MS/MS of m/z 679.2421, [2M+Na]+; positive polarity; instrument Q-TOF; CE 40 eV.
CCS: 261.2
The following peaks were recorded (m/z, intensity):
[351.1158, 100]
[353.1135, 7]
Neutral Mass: 328.1257
Formula: C15H21FN2O3S
